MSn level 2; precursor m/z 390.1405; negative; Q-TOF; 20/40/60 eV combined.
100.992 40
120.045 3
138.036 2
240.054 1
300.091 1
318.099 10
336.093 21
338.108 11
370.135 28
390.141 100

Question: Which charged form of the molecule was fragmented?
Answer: [M-H]-
Question: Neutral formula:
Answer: C17H24ClF2N3O3
Question: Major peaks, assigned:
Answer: 370.135 C17H22ClFN3O3-; 338.108 C16H18ClFN3O2-; 318.099 C16H17ClN3O2-; 100.992 C3H2ClN2-
Question: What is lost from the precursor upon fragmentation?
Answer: FH (hydrogen fluoride) to 370.135
Question: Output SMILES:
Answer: COC1(C(=O)NC2CC(Cn3cc(Cl)cn3)CC2O)CCC(F)(F)CC1
